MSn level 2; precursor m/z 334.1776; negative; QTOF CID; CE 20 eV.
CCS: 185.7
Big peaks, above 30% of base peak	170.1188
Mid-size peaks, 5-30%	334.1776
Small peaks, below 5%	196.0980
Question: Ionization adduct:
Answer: [M-H]-
Question: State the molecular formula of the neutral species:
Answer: C17H25N3O4
Question: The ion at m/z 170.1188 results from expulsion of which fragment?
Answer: C8H8N2O2
Question: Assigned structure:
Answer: COc1ccc(NC(=O)NC(C)C2CC(C(=O)O)C2(C)C)c(C)n1
